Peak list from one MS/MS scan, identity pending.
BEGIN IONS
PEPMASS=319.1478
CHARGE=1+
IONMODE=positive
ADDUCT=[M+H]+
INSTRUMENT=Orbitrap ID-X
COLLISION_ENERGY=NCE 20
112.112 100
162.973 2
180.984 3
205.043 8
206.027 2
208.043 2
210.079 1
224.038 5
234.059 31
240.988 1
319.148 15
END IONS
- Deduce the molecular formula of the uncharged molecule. C17H22N2O2S
- Structure, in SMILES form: N1(C(C)CS(=O)(=O)c2cccc3cccnc23)CCCCC1
